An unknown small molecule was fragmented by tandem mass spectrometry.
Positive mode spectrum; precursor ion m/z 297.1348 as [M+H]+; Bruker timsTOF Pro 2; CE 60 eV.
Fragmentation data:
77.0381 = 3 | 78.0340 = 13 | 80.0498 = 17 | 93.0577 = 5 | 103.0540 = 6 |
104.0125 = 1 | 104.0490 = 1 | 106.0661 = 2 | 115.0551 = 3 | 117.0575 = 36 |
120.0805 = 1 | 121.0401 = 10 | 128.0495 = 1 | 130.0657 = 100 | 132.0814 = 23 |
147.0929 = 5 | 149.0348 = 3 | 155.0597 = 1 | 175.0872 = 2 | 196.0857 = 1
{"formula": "C16H16N4O2", "smiles": "c1(C2CCCN2C(=O)c2ccc(C(N)=O)nc2)ccncc1"}
